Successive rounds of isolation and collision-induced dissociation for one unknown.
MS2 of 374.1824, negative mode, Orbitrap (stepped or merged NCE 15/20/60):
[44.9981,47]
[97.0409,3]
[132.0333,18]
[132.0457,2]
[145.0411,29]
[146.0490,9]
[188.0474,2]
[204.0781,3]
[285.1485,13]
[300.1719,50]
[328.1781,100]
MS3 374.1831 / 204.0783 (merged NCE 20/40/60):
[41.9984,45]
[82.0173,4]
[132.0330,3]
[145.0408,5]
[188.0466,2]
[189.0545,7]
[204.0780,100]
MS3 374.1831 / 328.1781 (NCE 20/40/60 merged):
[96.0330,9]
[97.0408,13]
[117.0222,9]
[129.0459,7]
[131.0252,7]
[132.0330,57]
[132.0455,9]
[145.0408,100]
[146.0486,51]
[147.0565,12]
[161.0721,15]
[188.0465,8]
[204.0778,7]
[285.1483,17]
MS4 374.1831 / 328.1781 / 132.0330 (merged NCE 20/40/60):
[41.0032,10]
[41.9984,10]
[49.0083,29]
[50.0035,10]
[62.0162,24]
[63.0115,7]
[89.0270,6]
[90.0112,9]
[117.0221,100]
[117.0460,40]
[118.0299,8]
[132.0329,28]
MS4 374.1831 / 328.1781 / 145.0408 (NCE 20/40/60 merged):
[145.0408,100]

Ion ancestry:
C18H24N5O4-, minus CH2O2 gives C17H22N5O2-
- What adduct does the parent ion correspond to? [M+HCOO]-
- Assigned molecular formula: C17H23N5O2
- 2D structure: COc1ccc(-c2cn(CC(=O)NC3CCCCCC3)nn2)cn1
